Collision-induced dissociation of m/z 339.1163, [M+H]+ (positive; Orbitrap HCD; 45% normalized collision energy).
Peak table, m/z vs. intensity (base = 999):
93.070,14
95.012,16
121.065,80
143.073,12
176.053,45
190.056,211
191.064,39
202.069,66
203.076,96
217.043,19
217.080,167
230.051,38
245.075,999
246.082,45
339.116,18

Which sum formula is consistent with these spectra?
C19H18N2O2S
Which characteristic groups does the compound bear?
amide, benzene ring, thiazole
Proposed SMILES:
Cc1nc(-c2ccc(NC(=O)C(C)Oc3ccccc3)cc2)cs1
